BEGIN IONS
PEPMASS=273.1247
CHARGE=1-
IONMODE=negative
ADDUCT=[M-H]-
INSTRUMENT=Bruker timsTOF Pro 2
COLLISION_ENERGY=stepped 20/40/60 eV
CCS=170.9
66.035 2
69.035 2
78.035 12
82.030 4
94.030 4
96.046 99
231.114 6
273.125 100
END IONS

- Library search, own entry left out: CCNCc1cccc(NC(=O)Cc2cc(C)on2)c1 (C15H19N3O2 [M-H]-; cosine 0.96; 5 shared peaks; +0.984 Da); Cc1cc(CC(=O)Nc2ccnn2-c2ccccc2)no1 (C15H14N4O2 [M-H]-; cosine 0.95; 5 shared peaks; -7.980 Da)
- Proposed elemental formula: C15H18N2O3
- Determine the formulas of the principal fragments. 231.114 C13H15N2O2-, 96.046 C5H6NO-, 94.030 C5H4NO-, 82.030 C4H4NO-, 78.035 C5H4N-
- Unsaturation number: 8
- Name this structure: N-[4-(ethoxymethyl)phenyl]-2-(5-methyl-1,2-oxazol-3-yl)acetamide
- What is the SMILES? CCOCc1ccc(NC(=O)Cc2cc(C)on2)cc1
